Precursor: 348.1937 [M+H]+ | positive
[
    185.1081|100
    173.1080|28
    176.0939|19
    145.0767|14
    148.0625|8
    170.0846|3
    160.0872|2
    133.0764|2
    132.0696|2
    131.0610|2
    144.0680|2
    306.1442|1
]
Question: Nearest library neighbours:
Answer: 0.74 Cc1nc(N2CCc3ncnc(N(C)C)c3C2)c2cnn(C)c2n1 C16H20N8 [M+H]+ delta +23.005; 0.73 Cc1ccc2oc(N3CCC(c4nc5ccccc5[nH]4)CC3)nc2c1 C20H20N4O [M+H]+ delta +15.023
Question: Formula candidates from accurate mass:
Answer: C21H24F3N (+1.0 ppm), C19H21N7 (+1.7 ppm), C10H24F3N7O3 (-8.2 ppm); 37 CHNOPSFCl formulas within 10 ppm
Question: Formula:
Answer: C19H21N7
Question: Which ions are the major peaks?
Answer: 185.1081 C12H13N2+, 176.0939 C8H10N5+, 173.1080 C11H13N2+
Question: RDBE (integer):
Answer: 13
Question: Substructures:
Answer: benzene ring, imidazole, pyrimidine
Question: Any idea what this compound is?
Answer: N-[(1-cyclopropyl-2-methyl-1H-1,3-benzodiazol-5-yl)methyl]-9-ethyl-9H-purin-6-amine
Question: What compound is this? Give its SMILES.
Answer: CCn1cnc2c(NCc3ccc4c(c3)nc(C)n4C3CC3)ncnc21
Question: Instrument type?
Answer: Bruker timsTOF Pro 2
Question: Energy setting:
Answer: 40 eV
Question: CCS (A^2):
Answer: 192.4
